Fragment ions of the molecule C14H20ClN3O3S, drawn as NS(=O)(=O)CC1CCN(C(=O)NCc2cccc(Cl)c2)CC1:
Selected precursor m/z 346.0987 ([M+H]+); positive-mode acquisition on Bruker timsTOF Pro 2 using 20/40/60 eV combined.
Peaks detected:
#m/z|Intensität [%]
179.085|100
98.097|52
346.099|30
205.064|28
125.015|25
162.059|13
Collision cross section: 175.5
